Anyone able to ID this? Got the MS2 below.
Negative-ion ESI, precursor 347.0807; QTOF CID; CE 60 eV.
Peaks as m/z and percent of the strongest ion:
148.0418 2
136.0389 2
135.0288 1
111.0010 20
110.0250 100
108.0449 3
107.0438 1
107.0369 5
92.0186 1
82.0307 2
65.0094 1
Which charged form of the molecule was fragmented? [M-H]-
Anyone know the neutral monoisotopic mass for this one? 348.0877
Ion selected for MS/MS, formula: C17H16ClN2O4-
Label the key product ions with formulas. 111.0010 C6H4Cl-, 110.0250 C5H4NO2-, 108.0449 C6H6NO-
Give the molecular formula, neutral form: C17H17ClN2O4
Functional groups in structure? carboxylic acid; amide; tertiary amine; benzene ring; pyrrolidine; furan; aryl chloride
Structure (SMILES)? CN1CCC(NC(=O)c2cc(C(=O)O)co2)C1c1ccc(Cl)cc1
